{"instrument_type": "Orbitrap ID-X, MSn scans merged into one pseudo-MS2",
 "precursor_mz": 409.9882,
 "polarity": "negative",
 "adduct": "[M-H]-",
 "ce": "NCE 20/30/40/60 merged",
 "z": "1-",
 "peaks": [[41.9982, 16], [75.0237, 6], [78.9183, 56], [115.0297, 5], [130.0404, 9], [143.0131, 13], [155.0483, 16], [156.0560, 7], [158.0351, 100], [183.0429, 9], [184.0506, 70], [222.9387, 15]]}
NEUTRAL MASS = 410.9967
PRECURSOR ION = C17H9BrN5O3-
FRAGMENTS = 222.9387 C9H4BrO2-, 78.9183 Br-, 41.9982 CNO-
DIAGNOSTIC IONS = 78.9183 = bromide; 41.9982 = cyanate
FORMULA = C17H10BrN5O3
RDBE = 15
GROUPS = amide, benzene ring, aryl bromide
SMILES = O=C(Nc1ccc(-n2cnnn2)cc1)c1cc(=O)c2ccc(Br)cc2o1
